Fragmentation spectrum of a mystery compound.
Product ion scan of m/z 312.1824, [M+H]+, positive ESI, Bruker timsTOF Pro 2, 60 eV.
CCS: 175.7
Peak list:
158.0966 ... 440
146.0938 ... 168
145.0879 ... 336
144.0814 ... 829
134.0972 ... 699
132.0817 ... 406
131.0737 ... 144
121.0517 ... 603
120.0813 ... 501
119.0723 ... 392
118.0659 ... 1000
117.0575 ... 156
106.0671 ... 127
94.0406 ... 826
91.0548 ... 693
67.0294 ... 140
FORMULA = C17H21N5O
SMILES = CCC1CN(C)c2ccccc2CN1C(=O)c1nccnc1N
